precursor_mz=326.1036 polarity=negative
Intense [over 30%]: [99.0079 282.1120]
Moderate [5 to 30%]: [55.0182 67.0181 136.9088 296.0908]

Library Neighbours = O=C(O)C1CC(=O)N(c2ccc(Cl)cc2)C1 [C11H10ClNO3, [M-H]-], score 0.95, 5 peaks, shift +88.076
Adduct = [M-H]-
Formula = C18H17NO5
Smiles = COc1ccccc1Oc1ccc(N2CC(C(=O)O)CC2=O)cc1
Instrument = Orbitrap ID-X
Collision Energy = 30% (normalized)
